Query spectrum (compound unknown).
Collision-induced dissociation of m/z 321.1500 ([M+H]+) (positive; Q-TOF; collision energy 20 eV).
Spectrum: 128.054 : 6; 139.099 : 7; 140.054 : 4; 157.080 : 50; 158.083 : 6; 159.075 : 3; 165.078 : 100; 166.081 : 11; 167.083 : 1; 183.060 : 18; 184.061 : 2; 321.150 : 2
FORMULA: C14H20N6OS
SMILES: Cc1cnc(C(C)CNC(=O)Nc2cnc(N(C)C)nc2)s1
